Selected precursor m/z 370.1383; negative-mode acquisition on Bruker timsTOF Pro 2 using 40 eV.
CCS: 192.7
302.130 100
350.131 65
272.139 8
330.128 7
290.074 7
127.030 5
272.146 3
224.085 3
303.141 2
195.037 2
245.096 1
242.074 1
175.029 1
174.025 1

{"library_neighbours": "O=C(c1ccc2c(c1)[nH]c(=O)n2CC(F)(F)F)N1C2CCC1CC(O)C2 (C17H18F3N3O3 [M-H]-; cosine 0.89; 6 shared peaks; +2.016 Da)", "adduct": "[M-H]-", "neutral_mass": "371.1457", "candidate_formulas": "C17H20F3N3O3 (-0.3 ppm), C8H22F4N7O3P (-0.6 ppm), C16H26N3O3PS (+6.3 ppm); 82 CHNOPSFCl formulas within 10 ppm", "formula": "C17H20F3N3O3", "fragments": "350.131 C17H18F2N3O3-; 330.128 C17H17FN3O3-; 302.130 C16H17FN3O2-; 127.030 C8H3N2-", "neutral_losses": "FH (hydrogen fluoride) to 350.131", "groups": "amide, alcohol, benzene ring, pyrrolidine, imidazole, trifluoromethyl", "smiles": "C(n1c(=O)[nH]c2cc(C(=O)N3CCCC3C(C)(C)O)ccc21)C(F)(F)F"}
